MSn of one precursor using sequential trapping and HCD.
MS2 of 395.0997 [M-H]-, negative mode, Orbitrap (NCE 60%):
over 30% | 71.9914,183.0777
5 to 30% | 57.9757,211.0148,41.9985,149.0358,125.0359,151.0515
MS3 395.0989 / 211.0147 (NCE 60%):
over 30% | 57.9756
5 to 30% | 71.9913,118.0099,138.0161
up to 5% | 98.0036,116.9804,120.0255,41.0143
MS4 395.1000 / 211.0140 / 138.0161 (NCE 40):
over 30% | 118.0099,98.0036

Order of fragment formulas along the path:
C17H17F2N4O3S-, minus C8H12N2O3 gives C9H5F2N2S-
What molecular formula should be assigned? C17H18F2N4O3S. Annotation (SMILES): O(C)C1CC(C(N)=O)N(CC(=O)Nc2nc(-c3ccc(F)c(F)c3)cs2)C1.
